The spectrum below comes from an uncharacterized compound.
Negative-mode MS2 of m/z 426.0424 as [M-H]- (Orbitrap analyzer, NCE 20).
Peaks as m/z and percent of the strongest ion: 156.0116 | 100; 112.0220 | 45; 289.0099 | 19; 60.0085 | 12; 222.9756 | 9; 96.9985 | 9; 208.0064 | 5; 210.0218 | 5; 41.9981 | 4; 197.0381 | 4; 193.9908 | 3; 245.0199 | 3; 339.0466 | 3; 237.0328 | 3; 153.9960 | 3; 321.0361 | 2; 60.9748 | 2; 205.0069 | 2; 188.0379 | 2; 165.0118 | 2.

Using [M-H]-, the arithmetic 426.0424 + 1.0073 gives 427.0497 Da for M.
Candidates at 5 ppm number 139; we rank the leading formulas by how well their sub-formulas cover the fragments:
C13H15F2N3O9S -0.1 ppm, 100%
C14H14ClF4N5O2S +0.9 ppm, 100%
C14H19FNO9PS -1.3 ppm, 100%
C13H14F4N5O3PS +1.3 ppm, 100%
C16H17N3O7S2 -2.6 ppm, 100%
Rather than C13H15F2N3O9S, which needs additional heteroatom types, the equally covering C16H17N3O7S2 is selected (-2.6 ppm, RDBE 10).
Diagnostic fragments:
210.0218 C9H8NO3S-, loss of C7H8N2O4S
197.0381 C8H9N2O2S-, loss of C8H7NO5S
156.0116 C6H6NO2S-, loss of C10H10N2O5S
112.0220 C5H6NS-, loss of C11H10N2O7S
96.9985 C4H3NS-, loss of C12H13N2O7S
60.0085 CH2NO2-, loss of C15H14N2O5S2
41.9981 CNO-, loss of C15H16N2O6S2; cyanate
Fragment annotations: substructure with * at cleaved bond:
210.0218 *C(=O)C(*)(NC(=O)Cc1cccs1)OC
60.0085 *OC(N)=O
Record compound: cefoxitin [C16H17N3O7S2] COC1(NC(=O)Cc2cccs2)C(=O)N2C(C(=O)O)=C(COC(N)=O)CSC21
